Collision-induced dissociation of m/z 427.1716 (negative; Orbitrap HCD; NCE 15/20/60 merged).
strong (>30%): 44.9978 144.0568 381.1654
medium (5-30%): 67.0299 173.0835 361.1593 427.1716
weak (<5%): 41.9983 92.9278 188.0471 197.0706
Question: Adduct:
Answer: [M+HCOO]-
Question: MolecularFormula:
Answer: C17H21F3N6O
Question: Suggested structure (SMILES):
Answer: O=C(NCc1ccnc(-n2ccnc2)c1)NCC1CCN(CC(F)(F)F)C1
